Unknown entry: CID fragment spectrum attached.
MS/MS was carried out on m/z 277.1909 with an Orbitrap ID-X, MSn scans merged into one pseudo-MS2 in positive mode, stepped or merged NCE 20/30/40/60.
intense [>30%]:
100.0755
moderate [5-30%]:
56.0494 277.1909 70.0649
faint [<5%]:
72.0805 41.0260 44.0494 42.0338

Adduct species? [M+H]+
What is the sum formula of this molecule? C16H24N2O2
Proposed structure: O=C1c2c([nH]c(C)c2CC)CCC1CN1CCOCC1
Identified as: Molindone
